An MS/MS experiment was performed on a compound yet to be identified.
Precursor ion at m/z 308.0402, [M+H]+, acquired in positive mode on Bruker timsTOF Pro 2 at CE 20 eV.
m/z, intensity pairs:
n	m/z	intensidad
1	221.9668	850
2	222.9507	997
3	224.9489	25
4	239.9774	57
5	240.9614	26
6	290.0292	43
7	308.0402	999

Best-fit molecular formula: C13H14BrN3O. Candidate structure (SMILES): c1(C(=O)NCC2CCC2)cc(Br)cc2[nH]cnc12. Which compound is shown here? 6-bromo-N-(cyclobutylmethyl)-1H-1,3-benzodiazole-4-carboxamide.
